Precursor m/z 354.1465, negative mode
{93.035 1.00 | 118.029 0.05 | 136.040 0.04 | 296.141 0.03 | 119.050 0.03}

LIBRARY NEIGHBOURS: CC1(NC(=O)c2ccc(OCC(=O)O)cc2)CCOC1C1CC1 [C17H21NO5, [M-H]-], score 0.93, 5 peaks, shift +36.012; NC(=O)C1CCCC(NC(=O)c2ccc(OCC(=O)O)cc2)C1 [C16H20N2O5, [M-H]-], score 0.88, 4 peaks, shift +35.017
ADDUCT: [M-H]-
FORMULA: C19H21N3O4
FRAGMENTS: 136.040 C7H6NO2-; 118.029 C7H4NO-; 93.035 C6H5O-
RDBE: 11
SMILES: O=C(O)COc1ccc(C(=O)NC2CCN(c3ccccn3)CC2)cc1
INSTRUMENT: Bruker timsTOF Pro 2
COLLISION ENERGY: 60 eV
CCS: 194.2
